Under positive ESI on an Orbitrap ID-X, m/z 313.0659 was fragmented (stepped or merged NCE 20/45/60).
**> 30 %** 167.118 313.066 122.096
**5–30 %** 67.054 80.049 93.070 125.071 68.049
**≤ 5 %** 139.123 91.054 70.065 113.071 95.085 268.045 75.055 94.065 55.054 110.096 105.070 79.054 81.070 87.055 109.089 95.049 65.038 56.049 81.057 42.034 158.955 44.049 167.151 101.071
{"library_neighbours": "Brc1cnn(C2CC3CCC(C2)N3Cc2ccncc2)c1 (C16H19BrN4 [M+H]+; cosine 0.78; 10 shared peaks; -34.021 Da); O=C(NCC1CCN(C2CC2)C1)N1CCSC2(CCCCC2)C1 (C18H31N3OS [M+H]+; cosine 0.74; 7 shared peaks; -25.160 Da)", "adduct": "[M+H]+", "formula": "C12H17BrN4O", "precursor_ion": "C12H18BrN4O+", "diagnostic_ions": "70.065 = pyrrolinium (proline/pyrrolidine immonium)", "smiles": "NC(=O)CN1C2CCC1CC(n1cc(Br)cn1)C2"}
